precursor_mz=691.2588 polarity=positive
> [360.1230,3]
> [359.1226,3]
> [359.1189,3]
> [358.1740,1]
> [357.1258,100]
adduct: [2M+Na]+
formula: C17H22N2O3S
instrument: Bruker timsTOF Pro 2
collision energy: 40 eV
ccs: 275.7
